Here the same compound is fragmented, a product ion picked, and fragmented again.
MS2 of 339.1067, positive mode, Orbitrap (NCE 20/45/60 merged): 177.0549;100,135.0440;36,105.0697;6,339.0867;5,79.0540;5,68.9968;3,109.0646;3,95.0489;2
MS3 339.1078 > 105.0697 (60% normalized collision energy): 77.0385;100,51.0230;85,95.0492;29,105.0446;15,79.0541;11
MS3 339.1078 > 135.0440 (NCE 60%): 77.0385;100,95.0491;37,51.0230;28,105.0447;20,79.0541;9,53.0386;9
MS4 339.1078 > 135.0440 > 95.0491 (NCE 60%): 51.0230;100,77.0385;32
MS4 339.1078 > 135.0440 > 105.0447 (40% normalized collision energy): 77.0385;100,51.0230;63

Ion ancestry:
C16H19O8+ -(C8H12O6)-> C8H7O2+ -(C2O)-> C6H7O+
adduct: [M+H]+
formula: C16H18O8
class: Coumarins and derivatives / Coumarin glycosides
name: Gerberinside
smiles: Cc1cccc2oc(=O)cc(OC3OC(CO)C(O)C(O)C3O)c12
